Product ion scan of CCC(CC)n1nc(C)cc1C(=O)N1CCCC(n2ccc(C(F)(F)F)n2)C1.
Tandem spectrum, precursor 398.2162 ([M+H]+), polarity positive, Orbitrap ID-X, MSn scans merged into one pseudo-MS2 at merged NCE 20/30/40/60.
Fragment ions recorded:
TALL [above 30% of base peak]	84.0806 [C5H10N+], 109.0395 [C5H5N2O+], 205.0520, 220.1056 [C9H13F3N3+], 288.1255 [C14H15FN5O+]
MEDIUM [5-30%]	53.0385 [C4H5+], 54.0338 [C3H4N+], 56.0494 [C3H6N+], 83.0729 [C5H9N+], 127.0500, 192.1130 [C10H14N3O+], 328.1377 [C14H17F3N5O+]
